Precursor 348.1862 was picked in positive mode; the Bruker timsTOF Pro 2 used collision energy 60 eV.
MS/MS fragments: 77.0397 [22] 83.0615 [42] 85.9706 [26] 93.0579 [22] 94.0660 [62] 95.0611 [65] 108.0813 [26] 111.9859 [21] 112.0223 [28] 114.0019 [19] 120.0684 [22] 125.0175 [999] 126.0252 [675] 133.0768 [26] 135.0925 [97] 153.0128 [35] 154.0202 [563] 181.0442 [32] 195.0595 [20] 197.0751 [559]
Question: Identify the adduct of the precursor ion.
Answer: [M+H]+
Question: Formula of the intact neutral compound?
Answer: C17H25N5OS
Question: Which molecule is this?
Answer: 2-(1-methyl-1H-pyrazol-4-yl)-N-[2-methyl-4-(2-methylpropyl)-1,3-thiazol-5-yl]pyrrolidine-1-carboxamide
Question: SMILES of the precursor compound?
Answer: Cc1nc(CC(C)C)c(NC(=O)N2CCCC2c2cnn(C)c2)s1
